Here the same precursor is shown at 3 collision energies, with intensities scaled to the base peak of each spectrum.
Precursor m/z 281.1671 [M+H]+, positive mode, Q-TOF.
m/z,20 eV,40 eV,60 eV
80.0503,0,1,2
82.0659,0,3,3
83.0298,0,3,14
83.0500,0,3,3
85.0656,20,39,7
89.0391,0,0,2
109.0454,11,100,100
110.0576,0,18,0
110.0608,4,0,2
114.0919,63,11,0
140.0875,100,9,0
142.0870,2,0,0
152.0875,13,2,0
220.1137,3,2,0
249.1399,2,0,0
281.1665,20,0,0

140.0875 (C8H11FN+) dominates at low energy and 109.0454 (C7H6F+) at high energy.
formula: C15H21FN2O2
smiles: COC1(C(=O)N(C)Cc2ccccc2F)CCNCC1
name: N-[(2-fluorophenyl)methyl]-4-methoxy-N-methylpiperidine-4-carboxamide
